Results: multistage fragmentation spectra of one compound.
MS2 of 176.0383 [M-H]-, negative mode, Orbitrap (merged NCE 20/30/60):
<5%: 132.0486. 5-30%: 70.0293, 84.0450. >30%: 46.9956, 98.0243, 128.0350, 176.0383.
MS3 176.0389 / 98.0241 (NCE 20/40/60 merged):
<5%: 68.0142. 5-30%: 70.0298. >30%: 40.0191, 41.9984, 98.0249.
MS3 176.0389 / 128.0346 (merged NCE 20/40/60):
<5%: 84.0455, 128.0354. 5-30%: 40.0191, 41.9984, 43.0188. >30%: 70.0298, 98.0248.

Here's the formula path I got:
C6H10NO3S-, minus C2H6OS gives C4H4NO2-
C6H10NO3S-, minus CH4S gives C5H6NO3-
- Formula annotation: C6H11NO3S
- Any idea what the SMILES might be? CSCCC(NC=O)C(=O)O
- What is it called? N-formyl-L-methionine
